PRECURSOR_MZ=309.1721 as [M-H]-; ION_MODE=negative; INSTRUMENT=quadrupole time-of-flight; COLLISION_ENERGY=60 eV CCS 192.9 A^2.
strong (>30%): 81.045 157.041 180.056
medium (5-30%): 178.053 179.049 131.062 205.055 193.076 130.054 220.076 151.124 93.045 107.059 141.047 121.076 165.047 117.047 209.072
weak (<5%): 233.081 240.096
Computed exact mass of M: 310.1794
Interpreted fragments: 180.056 C11H6N3-, 157.041 C9H5N2O-, 81.045 C4H5N2-
m/z 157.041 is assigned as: C9H5N2O-
Which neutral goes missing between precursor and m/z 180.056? C7H15NO
Candidate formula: C18H22N4O
Calc. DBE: 10
Putative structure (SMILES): c1(NC(=O)c2cnn(C(CC)CC)c2C)ccccc1CC#N
